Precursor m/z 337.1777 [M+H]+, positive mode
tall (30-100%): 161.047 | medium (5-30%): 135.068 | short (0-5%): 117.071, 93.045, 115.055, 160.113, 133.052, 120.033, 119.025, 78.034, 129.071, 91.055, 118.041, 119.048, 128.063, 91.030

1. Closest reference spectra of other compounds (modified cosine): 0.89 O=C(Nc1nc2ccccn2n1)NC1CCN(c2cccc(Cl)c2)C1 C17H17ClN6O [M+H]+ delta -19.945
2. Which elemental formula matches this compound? C18H20N6O
3. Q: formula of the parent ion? C18H21N6O+
4. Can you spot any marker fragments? 91.055 = benzyl/tropylium
5. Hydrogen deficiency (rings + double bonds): 12
6. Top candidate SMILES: CN1CCC(NC(=O)Nc2nc3ccccn3n2)C1c1ccccc1
7. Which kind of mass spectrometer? Bruker timsTOF Pro 2
8. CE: 60 eV
9. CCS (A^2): 184.4
